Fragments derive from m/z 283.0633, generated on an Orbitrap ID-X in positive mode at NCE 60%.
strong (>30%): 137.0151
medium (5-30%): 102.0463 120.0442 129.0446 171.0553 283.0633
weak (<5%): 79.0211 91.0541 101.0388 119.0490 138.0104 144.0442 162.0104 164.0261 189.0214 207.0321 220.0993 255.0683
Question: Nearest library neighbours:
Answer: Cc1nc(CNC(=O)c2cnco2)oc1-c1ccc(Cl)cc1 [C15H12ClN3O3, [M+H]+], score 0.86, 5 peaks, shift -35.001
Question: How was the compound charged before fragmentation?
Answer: [M+H]+
Question: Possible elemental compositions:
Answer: C16H11ClN2O (+0.1 ppm), C10H12F2O7 (+3.2 ppm), C10H15FO6S (-4.7 ppm); 22 CHNOPSFCl formulas within 5 ppm
Question: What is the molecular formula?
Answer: C16H11ClN2O
Question: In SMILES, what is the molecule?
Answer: Oc1ccc(-c2nccc(-c3ccc(Cl)cc3)n2)cc1
